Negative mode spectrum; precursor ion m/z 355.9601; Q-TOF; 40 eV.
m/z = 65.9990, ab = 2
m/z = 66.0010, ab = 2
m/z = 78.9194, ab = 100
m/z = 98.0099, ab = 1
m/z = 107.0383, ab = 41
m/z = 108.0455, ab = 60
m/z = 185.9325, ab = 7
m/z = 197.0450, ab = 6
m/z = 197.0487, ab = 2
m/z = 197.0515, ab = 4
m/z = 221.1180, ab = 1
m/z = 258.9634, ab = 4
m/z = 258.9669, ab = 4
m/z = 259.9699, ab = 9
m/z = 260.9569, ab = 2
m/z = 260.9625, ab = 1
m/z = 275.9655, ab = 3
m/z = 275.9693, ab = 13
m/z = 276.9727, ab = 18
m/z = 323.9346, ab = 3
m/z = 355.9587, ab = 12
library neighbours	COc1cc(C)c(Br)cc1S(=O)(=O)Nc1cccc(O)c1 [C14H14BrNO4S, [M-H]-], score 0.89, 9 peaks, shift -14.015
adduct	[M-H]-
formula	C13H12BrNO4S
fragments	108.0455 C6H6NO-, 107.0383 C6H5NO-, 78.9194 Br-
groups	phenol, methoxy, aniline nitrogen, sulfonamide, benzene ring, aryl bromide
smiles	c1(OC)ccc(Br)cc1S(=O)(=O)Nc1cccc(O)c1
